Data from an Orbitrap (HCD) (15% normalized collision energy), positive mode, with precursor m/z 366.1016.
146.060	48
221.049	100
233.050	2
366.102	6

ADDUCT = [M+H]+
CANDIDATE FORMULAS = C10H16F5N5O2S (-0.4 ppm), C18H15N5O2S (-0.9 ppm), C18H21ClNO3P (-1.2 ppm), C13H21ClF4NO2P (+2.4 ppm), C16H22Cl2FNO3 (-4.8 ppm); 53 CHNOPSFCl formulas within 5 ppm
FORMULA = C18H15N5O2S
FRAGMENTS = 221.049 C9H9N4OS+, 146.060 C9H8NO+
SMILES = C(NC(=O)Cc1csc(-c2ncccn2)n1)c1ccc2c(c1)CC(=O)N2
